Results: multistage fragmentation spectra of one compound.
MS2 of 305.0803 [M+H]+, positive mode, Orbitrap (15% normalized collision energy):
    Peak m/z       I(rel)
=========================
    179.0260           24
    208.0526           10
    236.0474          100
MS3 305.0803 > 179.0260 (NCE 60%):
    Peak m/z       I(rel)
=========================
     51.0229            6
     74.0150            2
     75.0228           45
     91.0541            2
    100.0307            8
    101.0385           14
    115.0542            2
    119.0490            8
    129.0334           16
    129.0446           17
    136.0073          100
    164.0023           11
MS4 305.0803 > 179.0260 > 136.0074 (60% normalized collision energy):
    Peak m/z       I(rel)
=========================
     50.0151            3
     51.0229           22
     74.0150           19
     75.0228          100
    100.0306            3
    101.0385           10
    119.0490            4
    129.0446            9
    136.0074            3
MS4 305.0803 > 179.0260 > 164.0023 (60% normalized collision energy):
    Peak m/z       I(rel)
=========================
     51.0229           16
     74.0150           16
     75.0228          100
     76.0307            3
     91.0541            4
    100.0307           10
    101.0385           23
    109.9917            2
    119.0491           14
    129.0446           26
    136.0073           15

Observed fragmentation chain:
C14H14ClN4O2+ -(C4H6N4O)-> C10H8ClO+ -(C2H3O)-> C8H5Cl+
C14H14ClN4O2+ -(C4H6N4O)-> C10H8ClO+ -(CH3)-> C9H5ClO+
Question: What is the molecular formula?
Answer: C14H13ClN4O2
Question: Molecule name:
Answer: N-[[5-(3-chloro-4-methoxyphenyl)furan-2-yl]methyl]-1,2,4-triazol-4-amine
Question: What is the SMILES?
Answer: c1(-c2ccc(OC)c(Cl)c2)ccc(CNn2cnnc2)o1
